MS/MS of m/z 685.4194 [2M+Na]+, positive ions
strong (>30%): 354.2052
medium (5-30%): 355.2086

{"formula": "C20H29NO3", "instrument": "Bruker timsTOF Pro 2", "collision_energy": "60 eV", "ccs": "278.6"}
